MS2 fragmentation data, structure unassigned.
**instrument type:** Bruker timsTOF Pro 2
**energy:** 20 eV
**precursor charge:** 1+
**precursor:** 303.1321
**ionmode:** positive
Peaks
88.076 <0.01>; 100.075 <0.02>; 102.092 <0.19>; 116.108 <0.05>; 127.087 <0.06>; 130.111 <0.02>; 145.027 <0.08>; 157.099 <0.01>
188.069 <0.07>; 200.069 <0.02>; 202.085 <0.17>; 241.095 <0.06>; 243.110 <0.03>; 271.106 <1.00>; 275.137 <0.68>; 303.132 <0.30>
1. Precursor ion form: [M+H]+
2. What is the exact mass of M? 302.1242
3. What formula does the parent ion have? C14H18F3N2O2+
4. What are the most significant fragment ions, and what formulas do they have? 275.137 C13H18F3N2O+, 271.106 C13H14F3N2O+, 102.092 C5H12NO+
5. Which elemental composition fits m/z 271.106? C13H14F3N2O+
6. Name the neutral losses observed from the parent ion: CO (carbon monoxide) to 275.137; CH4O (methanol) to 271.106
7. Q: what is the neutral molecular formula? C14H17F3N2O2
8. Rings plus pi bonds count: 6
9. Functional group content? lactam; methoxy; tertiary amine; benzene ring; piperazine; aryl fluoride
10. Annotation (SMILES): COCCN1CCN(Cc2cc(F)c(F)cc2F)CC1=O
